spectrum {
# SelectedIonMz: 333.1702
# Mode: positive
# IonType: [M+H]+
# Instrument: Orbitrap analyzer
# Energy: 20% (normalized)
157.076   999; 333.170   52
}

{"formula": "C20H20N4O", "precursor_ion": "C20H21N4O+", "fragments": "157.076 C10H9N2+", "groups": "lactam; aniline nitrogen; benzene ring; pyrazole", "smiles": "O=C1CCCc2cc(NCc3ccn(-c4ccccc4)n3)ccc2N1"}
